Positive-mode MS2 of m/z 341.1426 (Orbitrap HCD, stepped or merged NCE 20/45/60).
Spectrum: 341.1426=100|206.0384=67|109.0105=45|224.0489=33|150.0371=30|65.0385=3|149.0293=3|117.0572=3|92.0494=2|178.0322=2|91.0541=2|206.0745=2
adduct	[M+H]+
formula	C18H20N4OS
smiles	Cc1nc(C)c(-c2cc(C(=O)NCCCc3ccccc3)n[nH]2)s1
name	3-(2,4-dimethylthiazol-5-yl)-N-(3-phenylpropyl)-1H-pyrazole-5-carboxamide
